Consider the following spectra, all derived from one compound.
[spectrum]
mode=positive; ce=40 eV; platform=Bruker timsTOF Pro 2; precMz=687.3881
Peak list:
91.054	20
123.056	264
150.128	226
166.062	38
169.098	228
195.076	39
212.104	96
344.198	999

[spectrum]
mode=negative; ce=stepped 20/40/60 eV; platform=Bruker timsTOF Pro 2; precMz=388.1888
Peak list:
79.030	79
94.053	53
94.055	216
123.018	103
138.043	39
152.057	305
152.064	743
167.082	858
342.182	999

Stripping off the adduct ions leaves 343.1904 from 687.3881 as [2M+H]+, 343.1906 from 388.1888 as [M+HCOO]-.
{"formula": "C19H25N3O3", "fragments": "from the [M+HCOO]- precursor, 342.182 C19H24N3O3-; 167.082 C8H11N2O2-; 138.043 C6H6N2O2-; 94.055 C5H6N2-; 79.030 C4H3N2-", "smiles": "CCOC(=O)c1cc(NC(=O)NC(C)CCc2ccccc2)cn1C"}
